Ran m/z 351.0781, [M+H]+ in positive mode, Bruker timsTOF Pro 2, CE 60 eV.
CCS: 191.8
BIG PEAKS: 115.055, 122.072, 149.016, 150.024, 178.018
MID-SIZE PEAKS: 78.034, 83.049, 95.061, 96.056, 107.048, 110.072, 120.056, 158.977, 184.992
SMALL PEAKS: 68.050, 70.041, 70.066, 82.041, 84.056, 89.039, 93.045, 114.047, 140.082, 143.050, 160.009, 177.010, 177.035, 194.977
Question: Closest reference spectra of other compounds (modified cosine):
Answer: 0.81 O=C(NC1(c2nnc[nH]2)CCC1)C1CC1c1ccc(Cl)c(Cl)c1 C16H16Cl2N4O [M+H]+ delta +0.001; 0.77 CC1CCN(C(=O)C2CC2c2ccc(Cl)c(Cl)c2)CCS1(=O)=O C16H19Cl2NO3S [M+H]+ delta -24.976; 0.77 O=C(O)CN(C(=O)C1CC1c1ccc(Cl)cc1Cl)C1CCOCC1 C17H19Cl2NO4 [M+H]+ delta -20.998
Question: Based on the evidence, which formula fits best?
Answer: C16H16Cl2N4O
Question: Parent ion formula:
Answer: C16H17Cl2N4O+
Question: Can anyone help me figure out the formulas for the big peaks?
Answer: 158.977 C7H5Cl2+; 150.024 C9H7Cl+; 149.016 C9H6Cl+; 122.072 C6H8N3+; 115.055 C9H7+
Question: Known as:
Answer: 2-(3,5-dichlorophenyl)-N-{5H,6H,7H,8H-[1,2,4]triazolo[1,5-a]pyridin-6-yl}cyclopropane-1-carboxamide
Question: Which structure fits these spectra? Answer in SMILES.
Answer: O=C(NC1CCc2ncnn2C1)C1CC1c1cc(Cl)cc(Cl)c1
